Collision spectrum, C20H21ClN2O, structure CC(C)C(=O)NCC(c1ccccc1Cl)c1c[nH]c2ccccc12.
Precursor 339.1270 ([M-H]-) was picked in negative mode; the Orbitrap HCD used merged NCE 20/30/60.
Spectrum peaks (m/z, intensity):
41.998 6% = CNO-
86.060 17% = C4H8NO-
125.015 2%
130.065 19% = C9H8N-
132.044 9%
156.068 5% = C10H8N2-
157.076 13% = C10H9N2-
204.080 9% = C15H10N-
226.041 6%
227.117 22% = C14H15N2O-
239.049 29%
240.057 7% = C15H11ClN-
254.036 19%
339.125 100% = C20H20ClN2O-
